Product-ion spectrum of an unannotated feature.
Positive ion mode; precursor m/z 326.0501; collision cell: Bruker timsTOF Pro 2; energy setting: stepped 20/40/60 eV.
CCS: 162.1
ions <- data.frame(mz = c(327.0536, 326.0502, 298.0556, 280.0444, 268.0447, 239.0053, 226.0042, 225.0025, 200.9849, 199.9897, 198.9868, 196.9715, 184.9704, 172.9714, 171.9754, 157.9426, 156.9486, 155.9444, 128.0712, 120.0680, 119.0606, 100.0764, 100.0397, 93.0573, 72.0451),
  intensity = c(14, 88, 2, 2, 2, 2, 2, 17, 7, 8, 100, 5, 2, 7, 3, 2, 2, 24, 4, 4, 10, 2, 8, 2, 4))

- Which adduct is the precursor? [M+H]+
- Mass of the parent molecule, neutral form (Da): 325.0426
- What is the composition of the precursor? C13H17BrN3O2+
- Which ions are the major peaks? 225.0025 C9H10BrN2+; 198.9868 C7H8BrN2+; 155.9444 C5H3BrN+
- Formula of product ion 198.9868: C7H8BrN2+
- Precursor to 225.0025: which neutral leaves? C4H7NO2
- What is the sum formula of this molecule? C13H16BrN3O2
- DBE: 7
- Functional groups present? lactone; tertiary amine; aniline nitrogen; pyridine; piperazine; aryl bromide
- Record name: 3-[4-(5-bromopyridin-2-yl)piperazin-1-yl]oxolan-2-one
- Please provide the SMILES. O=C1OCCC1N1CCN(c2ccc(Br)cn2)CC1
